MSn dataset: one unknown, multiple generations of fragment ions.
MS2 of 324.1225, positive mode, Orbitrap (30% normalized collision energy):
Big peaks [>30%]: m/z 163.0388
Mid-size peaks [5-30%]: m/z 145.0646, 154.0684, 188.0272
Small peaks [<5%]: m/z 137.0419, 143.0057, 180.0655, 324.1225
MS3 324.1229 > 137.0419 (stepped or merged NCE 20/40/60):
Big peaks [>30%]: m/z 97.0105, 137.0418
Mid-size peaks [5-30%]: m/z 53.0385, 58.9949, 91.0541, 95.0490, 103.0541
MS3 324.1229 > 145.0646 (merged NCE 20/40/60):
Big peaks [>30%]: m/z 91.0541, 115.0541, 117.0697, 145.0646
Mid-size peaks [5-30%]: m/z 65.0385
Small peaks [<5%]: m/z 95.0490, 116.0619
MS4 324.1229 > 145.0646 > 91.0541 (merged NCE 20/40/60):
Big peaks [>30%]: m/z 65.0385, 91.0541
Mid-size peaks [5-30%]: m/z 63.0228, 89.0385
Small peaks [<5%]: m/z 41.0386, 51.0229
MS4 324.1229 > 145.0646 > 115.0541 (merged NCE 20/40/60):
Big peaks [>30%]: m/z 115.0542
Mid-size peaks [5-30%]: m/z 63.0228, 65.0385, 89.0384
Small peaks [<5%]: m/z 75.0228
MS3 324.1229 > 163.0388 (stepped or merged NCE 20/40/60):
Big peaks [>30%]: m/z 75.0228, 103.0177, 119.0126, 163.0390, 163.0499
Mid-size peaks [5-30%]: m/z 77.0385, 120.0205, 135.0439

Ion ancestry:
C19H18NO4+ -(C9H9NO3)-> C10H9O+ -(C3H2O)-> C7H7+
C19H18NO4+ -(C9H9NO3)-> C10H9O+ -(CH2O)-> C9H7+
C19H18NO4+ -(C10H11NO)-> C9H7O3+
{"adduct": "[M+H-H2O]+", "formula": "C19H19NO5", "smiles": "COC(=O)c1ccc(C(=O)NCC2(O)CCOc3ccccc32)cc1"}
